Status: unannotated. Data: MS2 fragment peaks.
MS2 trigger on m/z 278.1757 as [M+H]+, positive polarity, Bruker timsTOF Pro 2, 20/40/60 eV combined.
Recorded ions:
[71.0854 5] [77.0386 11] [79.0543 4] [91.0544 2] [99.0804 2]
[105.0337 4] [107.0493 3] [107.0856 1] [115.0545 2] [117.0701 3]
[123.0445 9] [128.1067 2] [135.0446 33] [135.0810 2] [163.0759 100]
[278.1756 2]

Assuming [M+H]+, what neutral mass results? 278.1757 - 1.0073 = 277.1684 Da.
Within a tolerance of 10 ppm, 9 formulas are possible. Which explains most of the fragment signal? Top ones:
C9H23N7OS -0.2 ppm, 61%
C16H23NO3 +2.3 ppm, 99%
C11H24ClN5O +5.4 ppm, 81%
Of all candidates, C16H23NO3 explains the product ions best (+2.3 ppm, RDBE 6).
Fragment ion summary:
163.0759 C10H11O2+, loss of C6H13NO
135.0446 C8H7O2+, loss of C8H17NO
123.0445 C7H7O2+, loss of C9H17NO
117.0701 C9H9+, loss of C7H15NO3
107.0493 C7H7O+, loss of C9H17NO2; hydroxybenzyl
105.0337 C7H5O+, loss of C9H19NO2
79.0543 C6H7+, loss of C10H17NO3
77.0386 C6H5+, loss of C10H19NO3; phenyl
71.0854 C5H11+, loss of C11H13NO3
Cleavage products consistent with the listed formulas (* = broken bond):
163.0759 *Cc1ccc2c(c1)OCCCO2
71.0854 *C(C)(C)CC
Answer: C16H23NO3, CCC(C)(C)C(=O)NCc1ccc2c(c1)OCCCO2
